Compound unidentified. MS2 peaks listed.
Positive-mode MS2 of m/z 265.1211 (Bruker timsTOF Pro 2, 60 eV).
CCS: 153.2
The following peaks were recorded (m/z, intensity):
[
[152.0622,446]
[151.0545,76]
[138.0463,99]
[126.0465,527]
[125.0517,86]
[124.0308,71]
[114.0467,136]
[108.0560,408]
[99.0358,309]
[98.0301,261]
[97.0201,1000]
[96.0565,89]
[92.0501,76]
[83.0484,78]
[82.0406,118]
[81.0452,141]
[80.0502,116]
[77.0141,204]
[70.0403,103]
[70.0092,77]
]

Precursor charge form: [M+H]+
Write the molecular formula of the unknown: C11H13FN6O
Proposed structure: Fc1cnc(NCC2CCC(c3ncn[nH]3)O2)nc1
